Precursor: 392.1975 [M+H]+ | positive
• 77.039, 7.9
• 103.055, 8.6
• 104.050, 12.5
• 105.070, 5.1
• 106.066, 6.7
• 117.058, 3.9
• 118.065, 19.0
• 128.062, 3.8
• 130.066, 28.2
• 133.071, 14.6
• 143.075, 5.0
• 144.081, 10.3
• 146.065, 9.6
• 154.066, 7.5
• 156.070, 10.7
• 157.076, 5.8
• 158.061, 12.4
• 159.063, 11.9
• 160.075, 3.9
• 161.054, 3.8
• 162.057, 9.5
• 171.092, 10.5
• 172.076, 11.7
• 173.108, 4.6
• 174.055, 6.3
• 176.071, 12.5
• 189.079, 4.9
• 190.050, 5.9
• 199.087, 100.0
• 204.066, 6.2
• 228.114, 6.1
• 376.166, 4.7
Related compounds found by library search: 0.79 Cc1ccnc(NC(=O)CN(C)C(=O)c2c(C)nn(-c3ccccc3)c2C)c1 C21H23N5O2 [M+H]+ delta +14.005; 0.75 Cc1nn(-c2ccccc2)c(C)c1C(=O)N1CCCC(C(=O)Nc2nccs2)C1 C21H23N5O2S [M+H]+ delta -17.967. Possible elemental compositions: C23H25N3O3 (+1.6 ppm), C18H31F2N3S2 (-6.4 ppm), C17H30FN3O4S (-9.9 ppm); 81 CHNOPSFCl formulas within 10 ppm. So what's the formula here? C23H25N3O3. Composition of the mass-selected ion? C23H26N3O3+. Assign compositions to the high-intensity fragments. 199.087 C12H11N2O+, 176.071 C10H10NO2+, 158.061 C10H8NO+, 130.066 C9H8N+, 118.065 C8H8N+. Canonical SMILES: COc1cc2c(cc1OC)CN(C(=O)c1c(C)nn(-c3ccccc3)c1C)CC2. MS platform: Bruker timsTOF Pro 2. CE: 60 eV. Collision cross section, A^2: 202.9.
